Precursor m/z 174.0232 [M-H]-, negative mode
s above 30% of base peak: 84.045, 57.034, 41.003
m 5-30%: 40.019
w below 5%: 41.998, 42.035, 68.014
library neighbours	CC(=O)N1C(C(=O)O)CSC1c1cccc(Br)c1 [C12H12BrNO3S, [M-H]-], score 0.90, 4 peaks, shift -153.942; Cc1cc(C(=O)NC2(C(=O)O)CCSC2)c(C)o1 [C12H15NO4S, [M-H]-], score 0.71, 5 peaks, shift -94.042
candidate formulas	C4H3F2N5O (-0.5 ppm), C6H9NO3S (+0.9 ppm), C6H7ClFN3 (-4.4 ppm)
formula	C6H9NO3S
diagnostic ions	41.998 = cyanate
rdbe	3
class	Carboxylic acids and derivatives / Amino acids, peptides, and analogues
smiles	CC(=O)N1CSCC1C(=O)O
instrument	Orbitrap ID-X
collision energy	60% (normalized)
